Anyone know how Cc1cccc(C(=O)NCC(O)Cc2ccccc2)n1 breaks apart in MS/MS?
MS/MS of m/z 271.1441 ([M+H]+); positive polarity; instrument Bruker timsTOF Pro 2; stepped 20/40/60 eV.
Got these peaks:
STRONG: 91.0547 [C7H7+], 92.0499 [C6H6N+], 115.0547 [C9H7+], 117.0703 [C9H9+]. MEDIUM: 120.0447 [C7H6NO+], 138.0556, 149.0716 [C8H9N2O+], 253.1339 [C16H17N2O+].
CCS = 164.2
